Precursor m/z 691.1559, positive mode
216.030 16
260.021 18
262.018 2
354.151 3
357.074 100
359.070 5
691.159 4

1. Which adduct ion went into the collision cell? [2M+Na]+
2. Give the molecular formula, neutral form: C15H15ClN4O3
3. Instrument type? Bruker timsTOF Pro 2
4. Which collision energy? stepped 20/40/60 eV
5. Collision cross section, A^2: 263.5
